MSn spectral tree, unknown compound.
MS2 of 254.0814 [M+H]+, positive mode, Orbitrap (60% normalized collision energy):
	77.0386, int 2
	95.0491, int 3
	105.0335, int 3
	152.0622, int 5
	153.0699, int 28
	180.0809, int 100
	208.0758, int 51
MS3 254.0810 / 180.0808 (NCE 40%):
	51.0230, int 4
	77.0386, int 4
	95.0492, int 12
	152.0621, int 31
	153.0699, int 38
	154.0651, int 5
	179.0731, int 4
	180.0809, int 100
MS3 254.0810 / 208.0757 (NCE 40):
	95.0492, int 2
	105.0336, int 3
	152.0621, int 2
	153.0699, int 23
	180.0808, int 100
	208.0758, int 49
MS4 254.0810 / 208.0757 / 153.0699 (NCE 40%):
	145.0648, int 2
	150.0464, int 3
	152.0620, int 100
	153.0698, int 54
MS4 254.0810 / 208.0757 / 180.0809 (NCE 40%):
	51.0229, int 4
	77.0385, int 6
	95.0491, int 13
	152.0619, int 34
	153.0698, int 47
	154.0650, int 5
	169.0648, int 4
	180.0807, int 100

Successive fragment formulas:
C15H12NO3+, minus C2H2O3 gives C13H10N+
C15H12NO3+, minus CH2O2 gives C14H10NO+, minus C2HNO gives C12H9+
C15H12NO3+, minus CH2O2 gives C14H10NO+, minus CO gives C13H10N+
Question: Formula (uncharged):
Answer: C15H11NO3
Question: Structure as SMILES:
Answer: O=C(O)Cc1cccc2oc(-c3ccccc3)nc12
